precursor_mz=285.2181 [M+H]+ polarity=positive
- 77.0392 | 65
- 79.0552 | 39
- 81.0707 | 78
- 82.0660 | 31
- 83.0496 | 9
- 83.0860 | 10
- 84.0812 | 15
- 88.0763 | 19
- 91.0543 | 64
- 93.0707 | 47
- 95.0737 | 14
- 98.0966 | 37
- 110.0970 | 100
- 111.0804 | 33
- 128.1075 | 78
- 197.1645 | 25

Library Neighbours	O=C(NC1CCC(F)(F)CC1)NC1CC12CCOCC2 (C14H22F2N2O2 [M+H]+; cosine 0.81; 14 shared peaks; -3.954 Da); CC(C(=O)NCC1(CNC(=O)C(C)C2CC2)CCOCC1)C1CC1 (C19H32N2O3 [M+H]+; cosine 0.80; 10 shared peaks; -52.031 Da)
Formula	C15H28N2O3
Fragments	128.1075 C7H14NO+, 110.0970 C7H12N+, 81.0707 C6H9+
Groups	amide
Smiles	C1COCCC1(CNC(=O)CCC)CNC(=O)CCC
Instrument	Bruker timsTOF Pro 2
Collision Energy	60 eV
Ccs	171.4
